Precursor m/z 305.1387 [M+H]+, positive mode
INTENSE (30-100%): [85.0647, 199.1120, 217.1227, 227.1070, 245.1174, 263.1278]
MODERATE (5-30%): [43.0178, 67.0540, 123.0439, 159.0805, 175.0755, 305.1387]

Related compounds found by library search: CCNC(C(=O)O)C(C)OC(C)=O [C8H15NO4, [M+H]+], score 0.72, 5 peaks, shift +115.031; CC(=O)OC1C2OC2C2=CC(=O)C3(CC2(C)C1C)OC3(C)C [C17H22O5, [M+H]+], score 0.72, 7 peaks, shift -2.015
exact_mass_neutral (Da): 304.1311
Candidate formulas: C17H20O5 (+1.2 ppm), C18H24S2 (-1.7 ppm), C15H22F2O2S (+1.9 ppm), C8H14F2N10O (-1.9 ppm); 19 CHNOPSFCl formulas within 5 ppm
Anyone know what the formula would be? C17H20O5
Deduce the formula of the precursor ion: C17H21O5+
Natural-product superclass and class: Terpenoids > Sesquiterpenoids > Eremophilane sesquiterpenoids
Give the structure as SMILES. C1CC(C)C2(C)C(OC(C)=O)c3c(C)coc3C(=O)C23OC13
Name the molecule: 1,10-Epoxydecompositin
Taxonomic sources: Senecio lopezii, Kleinia grandiflora and 1 more
Which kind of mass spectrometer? Orbitrap ID-X
CE: stepped or merged NCE 15/20/60
